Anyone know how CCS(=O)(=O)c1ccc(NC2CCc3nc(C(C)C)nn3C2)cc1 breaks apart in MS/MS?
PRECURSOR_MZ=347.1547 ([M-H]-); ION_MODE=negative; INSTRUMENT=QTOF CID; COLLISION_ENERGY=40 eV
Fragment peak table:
30-100% | 155.0043,184.0442 [C8H10NO2S-],254.1545,270.1495,107.0381
5-30% | 124.0878 [C6H10N3-],239.1309 [C14H15N4-],91.0434 [C6H5N-],347.1540 [C17H23N4O2S-],136.0874 [C7H10N3-],253.1450 [C15H17N4-]
0-5% | 318.1161 [C15H18N4O2S-],120.0437,118.0309,181.0216,162.1039 [C9H12N3-]
